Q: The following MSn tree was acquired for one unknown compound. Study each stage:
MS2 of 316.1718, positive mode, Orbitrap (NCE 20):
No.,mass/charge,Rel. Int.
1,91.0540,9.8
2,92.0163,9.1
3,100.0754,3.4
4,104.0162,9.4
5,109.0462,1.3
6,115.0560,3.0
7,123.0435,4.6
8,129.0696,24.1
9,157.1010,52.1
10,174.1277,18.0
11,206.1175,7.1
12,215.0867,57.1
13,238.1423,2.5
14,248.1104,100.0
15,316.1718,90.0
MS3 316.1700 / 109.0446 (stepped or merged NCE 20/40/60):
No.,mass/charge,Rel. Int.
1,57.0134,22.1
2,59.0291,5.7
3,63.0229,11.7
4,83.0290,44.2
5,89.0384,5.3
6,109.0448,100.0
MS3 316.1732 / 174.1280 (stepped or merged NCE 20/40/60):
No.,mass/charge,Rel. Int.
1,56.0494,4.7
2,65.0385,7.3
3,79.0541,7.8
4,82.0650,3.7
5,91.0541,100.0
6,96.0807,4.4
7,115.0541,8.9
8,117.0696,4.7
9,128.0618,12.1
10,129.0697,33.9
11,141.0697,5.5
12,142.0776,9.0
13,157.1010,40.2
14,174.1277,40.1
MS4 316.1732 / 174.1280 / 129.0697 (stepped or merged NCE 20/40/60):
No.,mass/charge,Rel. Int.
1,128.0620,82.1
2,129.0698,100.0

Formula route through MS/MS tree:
C19H26NOS+, minus C7H10OS gives C12H16N+, minus C2H7N gives C10H9+
Adduct: [M+H]+
Formula: C19H25NOS
Smiles: O=C(CSC1CCCC1)N1CC2(CC(c3ccccc3)C2)C1
